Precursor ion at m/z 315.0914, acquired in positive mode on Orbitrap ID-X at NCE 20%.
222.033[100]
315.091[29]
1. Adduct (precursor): [M+H]+
2. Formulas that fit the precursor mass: C15H14N4O2S (+1.2 ppm), C10H17F3N4S2 (-1.8 ppm), C10H18O11 (-2.5 ppm), C12H18ClF3N2S (+3.2 ppm), C14H19ClN2O2S (-4.6 ppm); 28 CHNOPSFCl formulas within 5 ppm
3. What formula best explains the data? C15H14N4O2S
4. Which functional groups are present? amide; thioether; benzene ring; furan
5. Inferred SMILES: Cn1c(SCC(=O)Nc2ccccc2)nnc1-c1ccco1
